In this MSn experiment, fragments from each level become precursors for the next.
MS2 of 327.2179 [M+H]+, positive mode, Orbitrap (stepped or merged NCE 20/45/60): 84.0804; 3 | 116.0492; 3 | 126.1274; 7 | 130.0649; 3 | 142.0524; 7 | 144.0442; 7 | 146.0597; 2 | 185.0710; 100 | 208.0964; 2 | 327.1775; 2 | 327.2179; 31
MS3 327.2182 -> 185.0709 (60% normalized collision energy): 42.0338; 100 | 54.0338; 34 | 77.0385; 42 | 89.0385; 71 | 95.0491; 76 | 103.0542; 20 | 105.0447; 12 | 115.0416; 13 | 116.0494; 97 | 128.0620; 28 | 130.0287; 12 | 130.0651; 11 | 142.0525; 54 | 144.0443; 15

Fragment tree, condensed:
C19H27N4O+ -(C8H18N2)-> C11H9N2O+
1. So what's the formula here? C19H26N4O
2. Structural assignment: CC(C)N1CCC(NC(=O)c2cn(C)nc2-c2ccccc2)CC1
3. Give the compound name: 1-methyl-3-phenyl-N-[1-(propan-2-yl)piperidin-4-yl]-1H-pyrazole-4-carboxamide
